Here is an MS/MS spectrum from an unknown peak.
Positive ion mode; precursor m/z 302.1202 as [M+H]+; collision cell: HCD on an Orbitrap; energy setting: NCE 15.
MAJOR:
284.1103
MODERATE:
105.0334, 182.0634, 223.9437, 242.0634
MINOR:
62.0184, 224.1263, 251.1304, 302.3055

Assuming [M+H]+, what neutral mass results? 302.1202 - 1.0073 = 301.1129 Da.
Mass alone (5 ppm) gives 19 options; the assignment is C17H19NO2S, error -2.4 ppm, RDBE 9.
Fragment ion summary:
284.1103 C17H18NOS+, loss of water (H2O)
242.0634 C14H12NOS+, loss of C3H8O
182.0634 C9H12NOS+, loss of C8H8O
105.0334 C7H5O+, loss of C10H15NOS; benzoyl
Formula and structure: C17H19NO2S; CC(C)n1cccc(C(O)CC(=O)c2ccccc2)c1=S
